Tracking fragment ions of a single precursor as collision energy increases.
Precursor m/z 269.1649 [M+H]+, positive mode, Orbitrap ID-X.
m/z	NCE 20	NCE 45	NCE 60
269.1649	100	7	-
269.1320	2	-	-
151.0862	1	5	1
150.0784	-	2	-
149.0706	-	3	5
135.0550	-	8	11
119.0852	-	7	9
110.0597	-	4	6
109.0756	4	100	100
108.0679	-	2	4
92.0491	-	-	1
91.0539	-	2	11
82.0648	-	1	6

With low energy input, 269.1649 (C17H21N2O+) is the prominent product ion; with high energy input, 109.0756 (C6H9N2+) is.
1. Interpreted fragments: 135.0550 C7H7N2O+; 109.0756 C6H9N2+
2. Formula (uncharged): C17H20N2O
3. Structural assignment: Cc1ccncc1NC(=O)CC(C)(C)c1ccccc1
